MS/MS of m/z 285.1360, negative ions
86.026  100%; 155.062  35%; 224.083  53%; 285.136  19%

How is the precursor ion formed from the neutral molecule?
[M-H]-
exact_mass_neutral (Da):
286.1430
Composition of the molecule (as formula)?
C15H18N4O2
RDBE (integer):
9
Structure, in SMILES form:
CC(NC(=O)NCCO)c1ccc(-c2cncnc2)cc1
Instrument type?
Bruker timsTOF Pro 2
Collision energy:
20 eV
CCS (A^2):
174.1
